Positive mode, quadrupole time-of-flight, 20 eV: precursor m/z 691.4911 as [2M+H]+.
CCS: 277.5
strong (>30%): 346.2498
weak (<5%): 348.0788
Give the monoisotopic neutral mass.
345.2416
Formula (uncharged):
C20H31N3O2
Write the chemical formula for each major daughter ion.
346.2498 C20H32N3O2+
